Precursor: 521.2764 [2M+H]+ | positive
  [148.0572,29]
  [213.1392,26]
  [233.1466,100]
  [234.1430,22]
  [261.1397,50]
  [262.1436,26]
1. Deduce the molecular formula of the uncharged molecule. C12H18F2N2O2
2. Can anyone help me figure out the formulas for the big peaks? 233.1466 C11H19F2N2O+, 213.1392 C11H18FN2O+, 148.0572 C6H8F2NO+
3. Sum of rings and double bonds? 4
4. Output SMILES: CC(C)CC1C(=O)NCCN1C(=O)C1CC1(F)F
5. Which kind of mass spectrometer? Bruker timsTOF Pro 2
6. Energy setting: 40 eV
7. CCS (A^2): 219.8
